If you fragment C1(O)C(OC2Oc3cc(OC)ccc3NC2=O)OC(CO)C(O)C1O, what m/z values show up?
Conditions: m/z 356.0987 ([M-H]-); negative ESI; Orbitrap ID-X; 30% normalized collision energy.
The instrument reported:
mz,intensity,formula
138.0558,15,C7H8NO2-
148.0401,5,C8H6NO2-
166.0506,19,C8H8NO3-
194.0451,100,C9H8NO4-
